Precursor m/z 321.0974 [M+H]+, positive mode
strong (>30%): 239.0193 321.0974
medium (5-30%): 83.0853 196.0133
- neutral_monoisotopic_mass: 320.0903
- Anyone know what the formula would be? C14H16ClF3N2O
- Notes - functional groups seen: urea, benzene ring, trifluoromethyl, aryl chloride
- Enter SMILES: O=C(Nc1ccc(Cl)c(C(F)(F)F)c1)NC1CCCCC1
- MS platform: Orbitrap ID-X
- CE: NCE 20%
